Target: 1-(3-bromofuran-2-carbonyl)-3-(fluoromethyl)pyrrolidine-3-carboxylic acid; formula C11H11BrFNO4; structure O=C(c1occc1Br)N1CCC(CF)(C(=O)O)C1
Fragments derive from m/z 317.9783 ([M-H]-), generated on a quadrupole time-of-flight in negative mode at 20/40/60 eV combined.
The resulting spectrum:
m/z 78.9194, intensity 999, annotation Br- | m/z 144.9280, intensity 43, annotation C4H2BrO- | m/z 174.0564, intensity 45, annotation C10H8NO2- | m/z 253.9820, intensity 295, annotation C10H9BrNO2- | m/z 317.9791, intensity 32, annotation C11H10BrFNO4-
Ion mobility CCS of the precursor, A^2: 162.9
